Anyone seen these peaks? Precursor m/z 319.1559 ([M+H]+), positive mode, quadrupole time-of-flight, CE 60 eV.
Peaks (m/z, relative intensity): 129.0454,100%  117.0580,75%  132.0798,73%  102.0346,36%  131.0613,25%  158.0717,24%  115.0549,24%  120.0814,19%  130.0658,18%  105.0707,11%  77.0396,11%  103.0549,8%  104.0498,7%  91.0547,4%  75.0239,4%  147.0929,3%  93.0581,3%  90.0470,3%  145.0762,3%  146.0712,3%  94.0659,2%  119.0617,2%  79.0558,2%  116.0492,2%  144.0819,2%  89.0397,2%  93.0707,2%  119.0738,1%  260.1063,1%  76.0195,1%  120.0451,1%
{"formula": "C19H18N4O", "smiles": "c1ccc2ncc(N3CCc4c(cccc4NC(C)=O)C3)nc2c1", "name": "N-[2-(quinoxalin-2-yl)-1,2,3,4-tetrahydroisoquinolin-5-yl]acetamide"}
